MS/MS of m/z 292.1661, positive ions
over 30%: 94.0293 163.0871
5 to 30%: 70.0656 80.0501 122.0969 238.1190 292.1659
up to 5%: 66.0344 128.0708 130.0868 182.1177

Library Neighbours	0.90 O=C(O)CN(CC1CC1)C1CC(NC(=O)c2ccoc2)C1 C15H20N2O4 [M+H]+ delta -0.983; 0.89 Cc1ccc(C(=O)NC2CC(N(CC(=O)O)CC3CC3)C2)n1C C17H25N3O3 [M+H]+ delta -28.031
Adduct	[M+H]+
Formula	C15H21N3O3
Name	2-[(cyclopropylmethyl)[3-(1H-pyrrole-2-amido)cyclobutyl]amino]acetic acid
Smiles	O=C(O)CN(CC1CC1)C1CC(NC(=O)c2ccc[nH]2)C1
Instrument	Bruker timsTOF Pro 2
Collision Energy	20/40/60 eV combined
Ccs	174.2
